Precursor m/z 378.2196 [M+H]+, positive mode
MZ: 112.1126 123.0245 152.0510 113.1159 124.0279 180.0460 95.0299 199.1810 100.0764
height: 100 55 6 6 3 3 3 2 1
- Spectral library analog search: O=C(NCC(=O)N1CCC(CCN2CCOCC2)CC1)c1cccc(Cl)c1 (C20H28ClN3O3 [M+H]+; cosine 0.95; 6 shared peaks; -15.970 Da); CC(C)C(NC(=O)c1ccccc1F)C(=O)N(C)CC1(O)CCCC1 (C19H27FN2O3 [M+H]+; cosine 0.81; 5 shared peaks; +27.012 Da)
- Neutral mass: 377.2115
- Elemental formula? C20H28FN3O3
- Composition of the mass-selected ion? C20H29FN3O3+
- Degrees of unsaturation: 8
- Top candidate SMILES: O=C(NCC(=O)N1CCC(CCN2CCOCC2)CC1)c1ccc(F)cc1
- Which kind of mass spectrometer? Bruker timsTOF Pro 2
- Energy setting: 40 eV
- CCS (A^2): 184.3
